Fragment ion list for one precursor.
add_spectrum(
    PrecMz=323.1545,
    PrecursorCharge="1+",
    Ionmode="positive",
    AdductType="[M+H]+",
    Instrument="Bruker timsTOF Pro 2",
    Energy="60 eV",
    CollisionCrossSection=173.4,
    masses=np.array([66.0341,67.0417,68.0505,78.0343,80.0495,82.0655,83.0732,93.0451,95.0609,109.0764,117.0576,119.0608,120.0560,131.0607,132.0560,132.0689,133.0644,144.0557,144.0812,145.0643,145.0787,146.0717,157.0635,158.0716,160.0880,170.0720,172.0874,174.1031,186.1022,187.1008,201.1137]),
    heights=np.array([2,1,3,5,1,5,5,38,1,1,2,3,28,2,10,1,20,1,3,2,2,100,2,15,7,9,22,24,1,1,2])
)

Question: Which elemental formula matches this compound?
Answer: C15H22N4O2S
Question: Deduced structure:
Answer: CCCCS(=O)(=O)N1CCCC(c2nnc3ccccn23)C1
